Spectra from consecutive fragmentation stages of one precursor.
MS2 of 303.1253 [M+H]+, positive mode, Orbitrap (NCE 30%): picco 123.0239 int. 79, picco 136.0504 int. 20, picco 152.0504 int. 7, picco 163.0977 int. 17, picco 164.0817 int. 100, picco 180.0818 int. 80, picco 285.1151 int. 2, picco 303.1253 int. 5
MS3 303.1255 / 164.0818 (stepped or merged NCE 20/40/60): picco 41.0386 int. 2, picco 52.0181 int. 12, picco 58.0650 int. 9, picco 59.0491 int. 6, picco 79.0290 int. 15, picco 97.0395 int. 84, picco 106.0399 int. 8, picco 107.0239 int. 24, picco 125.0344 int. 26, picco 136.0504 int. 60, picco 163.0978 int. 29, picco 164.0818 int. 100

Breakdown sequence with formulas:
C15H16FN4O2+, minus C7H6FNO gives C8H10N3O+
Identify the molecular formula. C15H15FN4O2. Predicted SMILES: O=C(NCCCNC(=O)c1ccccc1F)c1cnccn1.
